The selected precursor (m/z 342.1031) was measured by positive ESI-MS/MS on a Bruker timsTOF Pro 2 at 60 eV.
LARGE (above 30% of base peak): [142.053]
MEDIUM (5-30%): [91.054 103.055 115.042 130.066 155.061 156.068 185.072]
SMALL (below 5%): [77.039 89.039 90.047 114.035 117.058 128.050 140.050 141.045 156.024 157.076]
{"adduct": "[M+H]+", "fragments": "185.072 C11H9N2O+, 156.068 C10H8N2+, 155.061 C10H7N2+, 142.053 C9H6N2+, 91.054 C7H7+, 77.039 C6H5+", "formula": "C16H15N5O2S", "rdbe": "12", "smiles": "CCc1nnc(NC(=O)c2nn(-c3cccc(C)c3)ccc2=O)s1"}
